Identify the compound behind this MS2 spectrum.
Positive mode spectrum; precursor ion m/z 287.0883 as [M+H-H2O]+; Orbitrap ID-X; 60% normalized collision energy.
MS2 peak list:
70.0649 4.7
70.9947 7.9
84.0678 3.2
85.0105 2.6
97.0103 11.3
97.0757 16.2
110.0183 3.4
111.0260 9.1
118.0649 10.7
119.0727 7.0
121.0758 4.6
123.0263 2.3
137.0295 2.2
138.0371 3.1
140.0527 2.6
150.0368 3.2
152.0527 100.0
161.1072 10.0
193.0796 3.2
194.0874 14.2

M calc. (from [M+H-H2O]+): 287.0883 + 17.0033 = 304.0916 Da
Within 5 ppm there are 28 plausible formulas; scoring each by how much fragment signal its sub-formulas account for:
C12H20N2O3S2 +0.2 ppm, 100%
C10H14F2N6OS -0.7 ppm, 100%
C11H16N2O8 +3.0 ppm, 25%
C9H18F2N2O5S +3.7 ppm, 35%
C7H15F3N6O2S -4.4 ppm, 100%
Equal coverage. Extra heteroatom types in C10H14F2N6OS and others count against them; C12H20N2O3S2 stands (+0.2 ppm, RDBE 4).
Fragment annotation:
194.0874 C10H14N2S+, loss of C2H5O2S
152.0527 C8H10NS+, loss of C4H9NO2S
111.0260 C6H7S+, loss of C6H12N2O2S
97.0757 C5H9N2+, loss of C7H10O2S2
97.0103 C5H5S+, loss of C7H14N2O2S
All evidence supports C12H20N2O3S2 with the connectivity CCS(=O)(=O)N1CCN(CC(O)c2cccs2)CC1.
